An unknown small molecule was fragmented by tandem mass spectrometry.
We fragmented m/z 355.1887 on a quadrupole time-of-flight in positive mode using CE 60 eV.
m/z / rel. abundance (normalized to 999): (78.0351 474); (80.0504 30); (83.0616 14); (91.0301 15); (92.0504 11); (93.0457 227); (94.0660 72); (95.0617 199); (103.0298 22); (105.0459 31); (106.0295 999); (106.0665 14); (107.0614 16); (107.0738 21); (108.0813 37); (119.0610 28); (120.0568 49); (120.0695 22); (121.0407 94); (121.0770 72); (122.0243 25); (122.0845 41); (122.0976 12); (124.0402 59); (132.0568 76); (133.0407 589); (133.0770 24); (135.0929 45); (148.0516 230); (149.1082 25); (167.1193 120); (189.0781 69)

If [M+H]+ is correct, the neutral compound is 355.1887 - 1.0073 = 354.1814 Da.
Formula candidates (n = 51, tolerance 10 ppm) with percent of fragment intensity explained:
C15H23FN6O3 -0.4 ppm, 100%
C16H27N4O3P -1.8 ppm, 100%
C17H27ClN4O2 -2.3 ppm, 98%
C18H22N6O2 +2.8 ppm, 100%
C15H26N6O2S -6.7 ppm, 100%
Fragment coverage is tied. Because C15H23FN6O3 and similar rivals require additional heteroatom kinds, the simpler C18H22N6O2 is chosen (+2.8 ppm; RDBE 11).
Reading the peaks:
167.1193 C9H15N2O+, loss of C9H8N4O
148.0516 C7H6N3O+, loss of C11H17N3O
133.0407 C7H5N2O+, loss of C11H18N4O
132.0568 C7H6N3+, loss of C11H17N3O2
121.0407 C6H5N2O+, loss of C12H18N4O
106.0295 C6H4NO+, loss of C12H19N5O
95.0617 C5H7N2+, loss of C13H16N4O2
93.0457 C5H5N2+, loss of C13H18N4O2
78.0351 C5H4N+, loss of C13H19N5O2
Which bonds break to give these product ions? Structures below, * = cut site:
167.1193 *C1CCCOC1c1cnn(C)c1
148.0516 *c1noc(-c2cccnc2*)n1
121.0407 *COC(*)c1cnn(C)c1
95.0617 *C(*)c1cnn(C)c1
The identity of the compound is Cc1noc(-c2cccnc2NCC2CCCOC2c2cnn(C)c2)n1, formula C18H22N6O2.
